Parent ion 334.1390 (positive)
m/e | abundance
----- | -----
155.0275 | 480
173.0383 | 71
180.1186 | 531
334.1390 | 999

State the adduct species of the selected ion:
[M+H]+
Formula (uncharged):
C17H20FN3OS
Functional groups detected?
amide; benzene ring; pyrrolidine; aryl fluoride
Q: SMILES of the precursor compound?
CNc1snc(C)c1C(=O)N1CCC(Cc2ccc(F)cc2)C1
MS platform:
Orbitrap ID-X
Which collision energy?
NCE 20
